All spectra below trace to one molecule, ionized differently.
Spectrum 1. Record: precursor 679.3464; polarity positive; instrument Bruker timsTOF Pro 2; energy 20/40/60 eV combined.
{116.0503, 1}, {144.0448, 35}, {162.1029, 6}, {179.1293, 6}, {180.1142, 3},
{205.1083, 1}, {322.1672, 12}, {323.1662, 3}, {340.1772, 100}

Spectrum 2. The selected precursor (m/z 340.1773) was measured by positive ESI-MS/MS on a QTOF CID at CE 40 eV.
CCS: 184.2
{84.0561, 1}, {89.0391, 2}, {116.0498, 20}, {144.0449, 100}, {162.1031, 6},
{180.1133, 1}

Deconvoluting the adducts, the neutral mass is 339.1696 from 679.3464 as [2M+H]+; 339.1700 from 340.1773 as [M+H]+.
What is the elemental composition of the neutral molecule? C18H21N5O2
Assign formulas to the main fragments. from the [M+H]+ precursor, 162.1031 C9H12N3+; 144.0449 C9H6NO+; 116.0498 C8H6N+
Compound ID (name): N-{[(1R,2R,4S)-2-hydroxy-4-(4-methyl-4H-1,2,4-triazol-3-yl)cyclopentyl]methyl}indolizine-2-carboxamide
Which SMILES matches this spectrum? Cn1cnnc1C1CC(O)C(CNC(=O)c2cc3ccccn3c2)C1
